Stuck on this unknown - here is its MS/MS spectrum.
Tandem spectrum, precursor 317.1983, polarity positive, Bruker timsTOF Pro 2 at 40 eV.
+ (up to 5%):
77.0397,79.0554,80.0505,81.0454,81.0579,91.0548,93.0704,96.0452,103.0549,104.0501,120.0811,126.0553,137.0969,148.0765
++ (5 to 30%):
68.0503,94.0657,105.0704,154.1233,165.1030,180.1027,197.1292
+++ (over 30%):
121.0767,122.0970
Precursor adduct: [M+H]+. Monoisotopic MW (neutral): 316.1899. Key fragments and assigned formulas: 165.1030 C9H13N2O+; 122.0970 C8H12N+; 121.0767 C7H9N2+. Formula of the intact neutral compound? C17H24N4O2. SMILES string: COC1C2CC3CN(C(=O)NC4CCCc5cn[nH]c54)C1C3C2.
